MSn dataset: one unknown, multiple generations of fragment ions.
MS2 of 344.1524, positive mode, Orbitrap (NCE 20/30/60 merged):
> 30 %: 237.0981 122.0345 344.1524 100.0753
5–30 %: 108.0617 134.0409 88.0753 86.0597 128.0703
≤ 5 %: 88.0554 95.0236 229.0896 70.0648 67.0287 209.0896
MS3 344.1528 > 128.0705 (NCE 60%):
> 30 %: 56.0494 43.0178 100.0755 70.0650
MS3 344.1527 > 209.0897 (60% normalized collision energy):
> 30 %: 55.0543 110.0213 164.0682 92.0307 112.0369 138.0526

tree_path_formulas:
C14H20F2N5O3+ -(C8H10F2N4O)-> C6H10NO2+
- Anyone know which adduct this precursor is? [M+H]+
- What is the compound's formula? C14H19F2N5O3
- Molecular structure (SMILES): O=C(Cn1cc(NC(=O)N2CCC(F)(F)C2)cn1)N1CCOCC1
